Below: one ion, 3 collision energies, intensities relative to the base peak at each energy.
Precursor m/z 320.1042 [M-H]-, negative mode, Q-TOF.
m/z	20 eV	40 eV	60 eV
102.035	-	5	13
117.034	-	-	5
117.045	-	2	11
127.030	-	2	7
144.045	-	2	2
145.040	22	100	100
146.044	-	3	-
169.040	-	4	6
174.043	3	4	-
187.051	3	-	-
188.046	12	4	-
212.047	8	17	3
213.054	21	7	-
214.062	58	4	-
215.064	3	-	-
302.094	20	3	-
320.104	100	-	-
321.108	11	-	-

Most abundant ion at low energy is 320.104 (C18H14N3O3-); at high energy it is 145.040 (C8H5N2O-).
fragments: 302.094 C18H12N3O2-; 214.062 C11H8N3O2-; 212.047 C11H6N3O2-; 188.046 C9H6N3O2-; 145.040 C8H5N2O-; 117.045 C7H5N2-
formula: C18H15N3O3
smiles: O=C(NC1COc2ccccc2C1)c1n[nH]c(=O)c2ccccc12
